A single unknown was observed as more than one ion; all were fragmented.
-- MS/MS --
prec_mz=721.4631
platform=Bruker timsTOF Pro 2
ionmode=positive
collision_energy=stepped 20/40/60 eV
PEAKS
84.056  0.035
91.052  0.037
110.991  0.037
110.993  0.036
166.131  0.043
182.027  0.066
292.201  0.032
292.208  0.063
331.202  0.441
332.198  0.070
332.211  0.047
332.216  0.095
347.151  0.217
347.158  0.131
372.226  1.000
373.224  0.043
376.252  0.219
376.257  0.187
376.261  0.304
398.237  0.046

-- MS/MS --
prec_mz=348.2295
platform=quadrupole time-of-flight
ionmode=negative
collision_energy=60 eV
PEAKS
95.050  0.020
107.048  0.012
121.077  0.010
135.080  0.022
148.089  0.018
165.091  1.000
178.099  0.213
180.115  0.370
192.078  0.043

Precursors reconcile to 349.2369 from 721.4631 as [2M+Na]+, 349.2368 from 348.2295 as [M-H]-.
Formula: C19H31N3O3
Fragments: from the [2M+Na]+ precursor, 372.226 C19H31N3NaO3+, 331.202 C19H27N2O3+, 292.201 C16H26N3O2+
Smiles: CC(C)C1CC(CC(=O)Nc2cc(C3CCCOC3)nn2C)CCO1
